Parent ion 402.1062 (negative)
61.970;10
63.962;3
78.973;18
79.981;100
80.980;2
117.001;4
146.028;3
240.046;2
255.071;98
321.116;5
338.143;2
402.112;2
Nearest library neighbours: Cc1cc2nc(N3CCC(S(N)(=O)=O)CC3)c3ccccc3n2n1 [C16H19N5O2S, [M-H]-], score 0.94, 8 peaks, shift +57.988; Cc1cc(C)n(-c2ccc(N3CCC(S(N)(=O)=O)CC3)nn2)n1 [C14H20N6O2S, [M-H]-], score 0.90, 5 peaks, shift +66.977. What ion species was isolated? [M-H]-. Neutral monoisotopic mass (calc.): 403.1137. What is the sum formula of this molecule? C18H21N5O2S2. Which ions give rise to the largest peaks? 321.116 C18H17N4S-, 255.071 C13H11N4S-, 79.981 H2NO2S-, 78.973 HNO2S-, 61.970 NOS-. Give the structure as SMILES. Cc1sc2nc(-c3cccnc3)nc(N3CCC(S(N)(=O)=O)CC3)c2c1C. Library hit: 1-[5,6-dimethyl-2-(pyridin-3-yl)thieno[2,3-d]pyrimidin-4-yl]piperidine-4-sulfonamide. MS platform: Bruker timsTOF Pro 2. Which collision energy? 40 eV. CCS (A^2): 204.2.
